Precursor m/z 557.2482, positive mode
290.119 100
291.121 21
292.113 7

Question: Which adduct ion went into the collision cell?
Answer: [2M+Na]+
Question: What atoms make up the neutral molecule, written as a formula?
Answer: C14H21NO2S
Question: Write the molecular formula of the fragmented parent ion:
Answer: C28H42N2NaO4S2+
Question: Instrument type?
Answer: Bruker timsTOF Pro 2
Question: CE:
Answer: 40 eV
Question: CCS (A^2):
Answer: 246.3
